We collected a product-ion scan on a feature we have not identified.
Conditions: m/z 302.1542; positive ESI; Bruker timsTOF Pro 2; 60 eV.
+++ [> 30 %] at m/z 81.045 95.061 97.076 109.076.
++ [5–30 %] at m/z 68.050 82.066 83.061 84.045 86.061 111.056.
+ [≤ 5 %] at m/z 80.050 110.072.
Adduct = [M+H]+
Formula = C13H23N3O3S
Smiles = Cc1cnn(C)c1S(=O)(=O)N1CCOCC1CC(C)C
